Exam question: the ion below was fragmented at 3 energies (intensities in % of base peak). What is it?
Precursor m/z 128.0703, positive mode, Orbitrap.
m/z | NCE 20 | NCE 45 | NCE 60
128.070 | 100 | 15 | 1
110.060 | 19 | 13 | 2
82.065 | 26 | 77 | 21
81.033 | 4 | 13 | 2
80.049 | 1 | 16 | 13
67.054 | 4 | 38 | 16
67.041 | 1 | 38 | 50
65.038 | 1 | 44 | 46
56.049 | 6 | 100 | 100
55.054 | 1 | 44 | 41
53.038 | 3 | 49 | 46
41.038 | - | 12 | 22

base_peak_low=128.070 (C6H10NO2+); base_peak_high=56.049 (C3H6N+)
Adduct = [M+H]+
Fragments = 110.060 C6H8NO+; 82.065 C5H8N+; 81.033 C5H5O+; 80.049 C5H6N+; 67.054 C5H7+; 67.041 C4H5N+; 65.038 C5H5+; 56.049 C3H6N+
Formula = C6H9NO2
Smiles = O=C(O)C12CC(CN1)C2
